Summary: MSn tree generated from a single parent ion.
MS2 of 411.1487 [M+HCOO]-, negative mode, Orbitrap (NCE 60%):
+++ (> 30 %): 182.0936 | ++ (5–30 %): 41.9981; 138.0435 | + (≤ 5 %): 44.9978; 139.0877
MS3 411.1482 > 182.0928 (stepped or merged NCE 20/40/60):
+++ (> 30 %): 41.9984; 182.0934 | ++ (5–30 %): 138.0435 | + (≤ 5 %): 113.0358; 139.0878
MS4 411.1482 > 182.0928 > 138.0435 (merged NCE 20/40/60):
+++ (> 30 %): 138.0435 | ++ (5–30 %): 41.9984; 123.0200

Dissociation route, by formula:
C18H21F2N4O5- -(C10H9F2NO3)-> C8H12N3O2- -(C2H6N)-> C6H6N2O2-
Based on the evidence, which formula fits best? C17H20F2N4O3. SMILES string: CC(NC(=O)N1CCC2(CC1)NC(=O)N(C)C2=O)c1cccc(F)c1F.
